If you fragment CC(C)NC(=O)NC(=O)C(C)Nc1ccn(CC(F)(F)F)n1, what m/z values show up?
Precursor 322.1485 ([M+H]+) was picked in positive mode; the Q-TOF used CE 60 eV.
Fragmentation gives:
over 30%: 109.064 172.069 192.075 [C7H9F3N3+]
5 to 30%: 80.050 81.045 [C4H5N2+] 82.053 [C4H6N2+] 94.040 [C4H4N3+] 108.056 [C5H6N3+] 122.072 152.063 166.059 [C5H7F3N3+]
CCS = 166.2
